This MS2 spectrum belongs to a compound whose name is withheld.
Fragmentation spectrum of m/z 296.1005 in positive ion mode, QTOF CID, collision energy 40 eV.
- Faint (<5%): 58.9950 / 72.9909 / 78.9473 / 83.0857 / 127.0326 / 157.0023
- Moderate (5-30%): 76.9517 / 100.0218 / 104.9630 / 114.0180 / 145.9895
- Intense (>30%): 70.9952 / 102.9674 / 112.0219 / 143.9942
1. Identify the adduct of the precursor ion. [M+H]+
2. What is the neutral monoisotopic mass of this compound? 295.0925
3. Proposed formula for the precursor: C12H18N5S2+
4. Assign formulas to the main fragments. 143.9942 C5H6NS2+; 112.0219 C5H6NS+; 100.0218 C4H6NS+
5. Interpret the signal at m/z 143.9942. C5H6NS2+
6. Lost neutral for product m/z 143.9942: C7H12N4
7. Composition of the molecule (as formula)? C12H17N5S2
8. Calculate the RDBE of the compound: 7
9. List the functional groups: thioether; thiazole
10. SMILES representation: Cc1nc(CSc2nnnn2C2CCCCC2)cs1
